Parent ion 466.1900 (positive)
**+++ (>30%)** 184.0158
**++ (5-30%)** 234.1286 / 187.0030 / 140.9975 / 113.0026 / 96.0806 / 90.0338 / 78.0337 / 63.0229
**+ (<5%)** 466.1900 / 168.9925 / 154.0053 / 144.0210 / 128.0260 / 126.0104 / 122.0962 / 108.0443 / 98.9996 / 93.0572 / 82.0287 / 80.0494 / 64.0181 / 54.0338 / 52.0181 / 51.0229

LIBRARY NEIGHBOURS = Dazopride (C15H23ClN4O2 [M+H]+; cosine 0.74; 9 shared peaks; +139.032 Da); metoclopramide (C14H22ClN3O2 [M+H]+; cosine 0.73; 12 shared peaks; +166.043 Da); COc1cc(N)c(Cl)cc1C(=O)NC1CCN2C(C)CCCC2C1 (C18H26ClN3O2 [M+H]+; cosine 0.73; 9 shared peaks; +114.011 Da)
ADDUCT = [M+H]+
CANDIDATE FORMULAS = C23H29ClFN3O4 (-0.7 ppm), C24H30ClF2N3S (+2.2 ppm), C32H23N3O (-3.0 ppm), C16H34ClF2N5O2S2 (+3.6 ppm), C15H36ClN5O5S2 (-4.1 ppm); 106 CHNOPSFCl formulas within 5 ppm
FORMULA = C23H29ClFN3O4
CLASS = Benzene and substituted derivatives / Benzoic acids and derivatives
SMILES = COc1cc(N)c(Cl)cc1C(=O)NC1CCN(CCCOc2ccc(F)cc2)CC1OC
NAME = cisapride
INSTRUMENT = Orbitrap ID-X, MSn scans merged into one pseudo-MS2
COLLISION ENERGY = merged NCE 20/30/40/60
